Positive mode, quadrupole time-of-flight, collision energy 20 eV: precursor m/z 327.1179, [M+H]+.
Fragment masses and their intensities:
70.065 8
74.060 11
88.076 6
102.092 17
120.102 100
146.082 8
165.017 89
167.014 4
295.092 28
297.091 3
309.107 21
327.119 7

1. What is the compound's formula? C15H19FN2O3S
2. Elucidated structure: COCCC(CO)NC(=O)NCc1cc2cc(F)ccc2s1
